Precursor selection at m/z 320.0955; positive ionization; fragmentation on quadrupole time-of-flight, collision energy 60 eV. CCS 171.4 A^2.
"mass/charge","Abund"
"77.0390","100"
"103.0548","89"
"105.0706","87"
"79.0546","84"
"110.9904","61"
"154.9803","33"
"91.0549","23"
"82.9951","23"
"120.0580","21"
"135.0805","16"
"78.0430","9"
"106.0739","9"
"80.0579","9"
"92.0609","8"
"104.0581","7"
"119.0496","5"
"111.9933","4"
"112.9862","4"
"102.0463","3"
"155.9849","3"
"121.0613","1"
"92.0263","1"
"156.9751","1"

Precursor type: [M+H]+
Formulas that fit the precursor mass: C8H19ClFN5O3S (+0.3 ppm), C16H17NO4S (+1.2 ppm), C10H22ClNO6S (+8.1 ppm); 56 CHNOPSFCl formulas within 10 ppm
What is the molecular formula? C16H17NO4S
Major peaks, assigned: 154.9803 C6H3O3S+; 110.9904 C5H3OS+; 105.0706 C8H9+; 103.0548 C8H7+; 91.0549 C7H7+; 82.9951 C4H3S+; 79.0546 C6H7+; 77.0390 C6H5+
Resolved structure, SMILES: COc1ccccc1CCN(C)C(=O)c1ccc(C(=O)O)s1
